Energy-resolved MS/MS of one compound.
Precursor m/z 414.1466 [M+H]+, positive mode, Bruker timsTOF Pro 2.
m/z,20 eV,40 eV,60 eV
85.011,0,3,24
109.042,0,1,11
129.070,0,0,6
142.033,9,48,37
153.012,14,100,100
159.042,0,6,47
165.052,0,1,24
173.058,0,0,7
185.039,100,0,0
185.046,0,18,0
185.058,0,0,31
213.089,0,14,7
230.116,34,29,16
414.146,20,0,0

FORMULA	C19H22F3N3O2S
SMILES	COCc1nc(CNC(=O)N2CCC(c3ccc(C(F)(F)F)cc3)CC2)cs1
